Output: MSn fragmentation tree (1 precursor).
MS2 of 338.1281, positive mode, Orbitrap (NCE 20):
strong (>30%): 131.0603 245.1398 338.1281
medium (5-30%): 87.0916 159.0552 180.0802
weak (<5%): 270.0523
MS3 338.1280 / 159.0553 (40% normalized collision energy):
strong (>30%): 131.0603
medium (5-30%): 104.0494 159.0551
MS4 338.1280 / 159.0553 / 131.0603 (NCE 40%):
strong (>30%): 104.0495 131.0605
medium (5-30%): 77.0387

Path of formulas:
C14H20N5O3S+, minus C5H13N3O2S gives C9H7N2O+, minus CO gives C8H7N2+
Question: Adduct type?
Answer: [M+H]+
Question: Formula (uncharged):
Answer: C14H19N5O3S
Question: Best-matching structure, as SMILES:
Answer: CNS(=O)(=O)N1CCN(C(=O)Cc2c[nH]c3ncccc23)CC1
